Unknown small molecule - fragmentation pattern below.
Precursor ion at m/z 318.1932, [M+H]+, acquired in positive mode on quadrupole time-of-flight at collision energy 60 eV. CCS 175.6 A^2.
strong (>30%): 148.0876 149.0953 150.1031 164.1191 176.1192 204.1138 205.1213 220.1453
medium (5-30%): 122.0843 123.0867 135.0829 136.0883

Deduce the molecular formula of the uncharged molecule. C16H23N5O2. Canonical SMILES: Cc1noc(CC2(O)CCCN(c3cc(C(C)C)ncn3)C2)n1.
